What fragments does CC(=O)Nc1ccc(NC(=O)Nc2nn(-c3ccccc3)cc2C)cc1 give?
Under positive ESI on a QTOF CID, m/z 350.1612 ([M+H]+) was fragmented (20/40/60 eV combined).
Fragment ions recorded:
mz[77.0386]=7 mz[92.0497]=18 mz[109.0764]=37 mz[117.0577]=13 mz[130.0655]=15 mz[151.0873]=90 mz[157.0768]=10 mz[172.0874]=6 mz[174.1033]=13 mz[200.0827]=100 mz[350.1617]=77
